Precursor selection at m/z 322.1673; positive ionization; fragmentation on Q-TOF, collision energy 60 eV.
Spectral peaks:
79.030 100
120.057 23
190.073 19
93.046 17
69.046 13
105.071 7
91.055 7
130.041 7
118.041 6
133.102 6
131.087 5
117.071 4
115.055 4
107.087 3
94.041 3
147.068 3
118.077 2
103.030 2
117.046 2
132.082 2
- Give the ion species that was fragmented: [M+H]+
- Provide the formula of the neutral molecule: C18H19N5O
- Best-matching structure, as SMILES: Cc1ccc(C)c(C(C)NC(=O)c2ccc(-n3ccnc3)nn2)c1
